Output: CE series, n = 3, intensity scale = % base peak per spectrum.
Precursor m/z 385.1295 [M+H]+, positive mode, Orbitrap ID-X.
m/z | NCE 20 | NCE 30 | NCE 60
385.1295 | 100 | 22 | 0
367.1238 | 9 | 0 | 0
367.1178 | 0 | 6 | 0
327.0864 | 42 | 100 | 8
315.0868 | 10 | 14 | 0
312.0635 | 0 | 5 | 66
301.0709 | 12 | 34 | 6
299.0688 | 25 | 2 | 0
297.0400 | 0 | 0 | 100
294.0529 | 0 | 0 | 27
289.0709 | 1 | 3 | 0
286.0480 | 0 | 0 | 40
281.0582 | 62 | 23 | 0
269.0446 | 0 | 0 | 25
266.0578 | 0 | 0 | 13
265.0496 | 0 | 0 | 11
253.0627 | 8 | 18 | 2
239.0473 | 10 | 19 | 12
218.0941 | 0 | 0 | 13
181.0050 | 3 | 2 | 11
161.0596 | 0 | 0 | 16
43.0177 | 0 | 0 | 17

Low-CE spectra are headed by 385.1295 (C21H21O7+); high-CE spectra are headed by 297.0400 (C16H9O6+).
1. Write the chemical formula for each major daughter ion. 327.0864 C18H15O6+, 315.0868 C17H15O6+, 312.0635 C17H12O6+, 301.0709 C16H13O6+, 297.0400 C16H9O6+, 294.0529 C17H10O5+, 286.0480 C15H10O6+, 269.0446 C15H9O5+
2. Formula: C21H20O7
3. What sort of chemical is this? Organoheterocyclic compounds > Benzopyrans > 1-benzopyrans
4. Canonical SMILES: COc1c2c(c(O)c3c(=O)c4c(OC)cccc4oc13)C1CCCC(C)(O2)O1
